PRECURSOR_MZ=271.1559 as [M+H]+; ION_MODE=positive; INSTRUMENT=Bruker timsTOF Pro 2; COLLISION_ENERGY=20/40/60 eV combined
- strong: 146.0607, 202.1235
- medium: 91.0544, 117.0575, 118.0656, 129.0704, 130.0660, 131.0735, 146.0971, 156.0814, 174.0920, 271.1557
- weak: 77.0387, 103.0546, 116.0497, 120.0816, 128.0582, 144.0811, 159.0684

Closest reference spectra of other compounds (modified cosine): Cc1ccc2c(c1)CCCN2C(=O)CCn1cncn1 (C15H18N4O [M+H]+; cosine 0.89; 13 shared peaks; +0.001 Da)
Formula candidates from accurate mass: C7H20ClFN8 (+1.0 ppm), C15H18N4O (+2.1 ppm), C14H23ClN2O (-4.7 ppm), C12H24F2O2S (+7.8 ppm), C10H24FN2O3P (-8.3 ppm); 15 CHNOPSFCl formulas within 10 ppm
Empirical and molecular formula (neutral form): C15H18N4O
Compound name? 1-(8-methyl-1,2,3,4-tetrahydroquinolin-1-yl)-3-(1H-1,2,4-triazol-1-yl)propan-1-one
Q: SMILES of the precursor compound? Cc1cccc2c1N(C(=O)CCn1cncn1)CCC2
